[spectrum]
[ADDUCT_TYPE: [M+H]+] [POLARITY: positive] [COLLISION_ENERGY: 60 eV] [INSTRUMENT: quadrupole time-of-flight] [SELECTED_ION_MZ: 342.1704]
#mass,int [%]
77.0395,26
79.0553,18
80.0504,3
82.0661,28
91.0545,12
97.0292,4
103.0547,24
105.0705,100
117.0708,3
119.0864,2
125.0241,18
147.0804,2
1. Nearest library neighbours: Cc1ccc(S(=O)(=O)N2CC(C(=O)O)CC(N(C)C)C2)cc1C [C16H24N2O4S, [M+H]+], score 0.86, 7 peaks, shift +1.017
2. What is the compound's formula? C20H23NO4
3. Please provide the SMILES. CC(C(=O)N1CCC(Cc2occc2C(=O)O)CC1)c1ccccc1
4. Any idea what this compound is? 2-{[1-(2-phenylpropanoyl)piperidin-4-yl]methyl}furan-3-carboxylic acid
